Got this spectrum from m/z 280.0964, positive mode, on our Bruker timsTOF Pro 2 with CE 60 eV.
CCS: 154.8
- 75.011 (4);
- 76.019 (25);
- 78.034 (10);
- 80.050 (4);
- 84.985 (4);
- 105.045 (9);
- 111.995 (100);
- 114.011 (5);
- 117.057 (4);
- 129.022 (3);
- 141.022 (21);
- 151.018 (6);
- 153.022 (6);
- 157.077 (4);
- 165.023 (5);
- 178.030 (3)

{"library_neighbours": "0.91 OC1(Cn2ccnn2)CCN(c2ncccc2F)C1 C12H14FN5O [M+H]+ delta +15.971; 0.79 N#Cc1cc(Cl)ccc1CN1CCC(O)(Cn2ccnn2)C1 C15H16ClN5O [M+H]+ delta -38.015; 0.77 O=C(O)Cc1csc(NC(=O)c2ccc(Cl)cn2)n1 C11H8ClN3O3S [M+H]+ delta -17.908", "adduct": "[M+H]+", "formula": "C12H14ClN5O", "fragments": "141.022 C6H6ClN2+, 111.995 C5H3ClN+, 76.019 C5H2N+", "rdbe": "8", "groups": "alcohol, pyridine, pyrrolidine, aryl chloride", "smiles": "OC1(Cn2ccnn2)CCN(c2ncccc2Cl)C1"}
